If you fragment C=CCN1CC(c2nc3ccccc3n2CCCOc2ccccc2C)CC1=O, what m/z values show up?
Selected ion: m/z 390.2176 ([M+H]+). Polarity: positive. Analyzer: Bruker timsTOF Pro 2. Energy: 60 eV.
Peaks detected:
mz,intensity,formula
186.0793,35,C11H10N2O+
185.1079,51,C12H13N2+
159.0922,58,C10H11N2+
158.0839,59,C10H10N2+
157.0769,100,C10H9N2+
121.0655,61,C8H9O+
91.0545,72,C7H7+
70.0653,44,C4H8N+
